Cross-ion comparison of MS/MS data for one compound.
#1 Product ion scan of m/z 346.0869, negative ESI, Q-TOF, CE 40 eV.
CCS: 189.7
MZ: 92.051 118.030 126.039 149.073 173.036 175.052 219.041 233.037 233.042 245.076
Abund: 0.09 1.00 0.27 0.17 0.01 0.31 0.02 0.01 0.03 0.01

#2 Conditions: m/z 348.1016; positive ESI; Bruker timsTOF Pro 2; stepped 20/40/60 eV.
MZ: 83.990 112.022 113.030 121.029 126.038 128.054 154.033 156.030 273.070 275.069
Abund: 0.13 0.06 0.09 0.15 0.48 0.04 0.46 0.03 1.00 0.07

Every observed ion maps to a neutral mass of 347.0942 from 346.0869 as [M-H]-, 347.0943 from 348.1016 as [M+H]+.
formula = C16H17N3O4S
fragments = from the [M+H]+ precursor, 273.070 C14H13N2O2S+; 154.033 C7H8NOS+; 126.038 C6H8NS+; 113.030 C5H7NS+; 83.990 C3H2NS+
smiles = N(CC(=O)O)C(=O)c1ccc(NC(=O)c2cnc(C(C)C)s2)cc1
